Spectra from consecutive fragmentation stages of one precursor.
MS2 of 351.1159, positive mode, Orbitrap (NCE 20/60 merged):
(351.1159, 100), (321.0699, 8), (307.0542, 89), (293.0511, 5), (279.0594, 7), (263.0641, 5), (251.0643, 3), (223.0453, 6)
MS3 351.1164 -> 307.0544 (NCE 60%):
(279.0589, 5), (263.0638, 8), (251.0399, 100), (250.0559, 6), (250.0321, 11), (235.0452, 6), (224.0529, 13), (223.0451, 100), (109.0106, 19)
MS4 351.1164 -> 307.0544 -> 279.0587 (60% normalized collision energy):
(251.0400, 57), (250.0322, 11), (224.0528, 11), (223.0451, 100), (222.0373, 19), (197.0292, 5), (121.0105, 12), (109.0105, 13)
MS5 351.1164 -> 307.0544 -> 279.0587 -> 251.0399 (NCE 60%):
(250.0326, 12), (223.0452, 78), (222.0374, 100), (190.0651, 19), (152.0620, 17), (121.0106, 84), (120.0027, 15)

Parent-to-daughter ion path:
C20H19N2O2S+ -(C3H8)-> C17H11N2O2S+ -(CO)-> C16H11N2OS+ -(CH2N)-> C15H9NOS+
{"adduct": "[M+H]+", "formula": "C20H18N2O2S", "class": "Phenylpropanoids and polyketides > Coumarins and derivatives", "np_class": "Shikimates and Phenylpropanoids / Coumarins / Simple coumarins", "name": "Coumarin 6", "smiles": "CCN(CC)c1ccc2cc(-c3nc4ccccc4s3)c(=O)oc2c1", "reported_from": "Ferula fukanensis"}
